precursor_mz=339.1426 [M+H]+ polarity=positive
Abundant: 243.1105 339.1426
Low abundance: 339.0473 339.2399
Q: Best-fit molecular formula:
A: C16H17F3N4O
Q: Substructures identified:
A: pyridine, piperidine, trifluoromethyl
Q: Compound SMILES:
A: FC(F)(F)c1cc(N2CCC(COc3cnccn3)CC2)ccn1
Q: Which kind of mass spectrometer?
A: Orbitrap ID-X
Q: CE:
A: NCE 20
